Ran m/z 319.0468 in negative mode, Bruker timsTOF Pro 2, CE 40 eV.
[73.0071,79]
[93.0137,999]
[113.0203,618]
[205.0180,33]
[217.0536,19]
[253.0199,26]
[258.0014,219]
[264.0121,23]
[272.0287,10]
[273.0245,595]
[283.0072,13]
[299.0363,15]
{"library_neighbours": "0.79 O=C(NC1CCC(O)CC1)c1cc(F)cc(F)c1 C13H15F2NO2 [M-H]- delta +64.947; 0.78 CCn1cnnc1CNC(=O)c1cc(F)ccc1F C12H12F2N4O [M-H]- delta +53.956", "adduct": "[M-H]-", "candidate_formulas": "C10H15F3O6S (-0.2 ppm), C14H10F2N4OS (-0.8 ppm), C12H18ClN2O2PS (+8.0 ppm); 87 CHNOPSFCl formulas within 10 ppm", "formula": "C14H10F2N4OS", "precursor_ion": "C14H9F2N4OS-", "smiles": "Cn1nc(-c2cccs2)nc1NC(=O)c1ccc(F)cc1F", "name": "2,4-difluoro-N-[1-methyl-3-(thiophen-2-yl)-1H-1,2,4-triazol-5-yl]benzamide"}
